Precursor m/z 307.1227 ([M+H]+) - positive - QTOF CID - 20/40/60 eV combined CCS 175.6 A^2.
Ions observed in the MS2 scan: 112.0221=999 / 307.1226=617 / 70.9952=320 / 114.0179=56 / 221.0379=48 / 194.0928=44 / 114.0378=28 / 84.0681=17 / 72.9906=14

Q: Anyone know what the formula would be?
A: C14H18N4O2S
Q: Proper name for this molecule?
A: 1-(3-methyl-1,2-oxazole-5-carbonyl)-4-[(2-methyl-1,3-thiazol-4-yl)methyl]piperazine
Q: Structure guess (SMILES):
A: Cc1cc(C(=O)N2CCN(Cc3csc(C)n3)CC2)on1
